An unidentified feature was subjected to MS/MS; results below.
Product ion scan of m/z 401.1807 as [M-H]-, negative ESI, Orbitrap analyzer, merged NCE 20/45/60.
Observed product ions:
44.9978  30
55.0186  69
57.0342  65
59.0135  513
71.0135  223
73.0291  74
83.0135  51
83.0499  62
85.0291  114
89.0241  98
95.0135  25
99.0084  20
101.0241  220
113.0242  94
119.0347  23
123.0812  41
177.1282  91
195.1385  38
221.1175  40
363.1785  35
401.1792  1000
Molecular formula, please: C19H30O9
Name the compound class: Lipids and lipid-like molecules > Fatty Acyls > Fatty acyl glycosides
SMILES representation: CC(CCC1C(C(=O)O)=CC(=O)CC1(C)C)OC1OC(CO)C(O)C(O)C1O
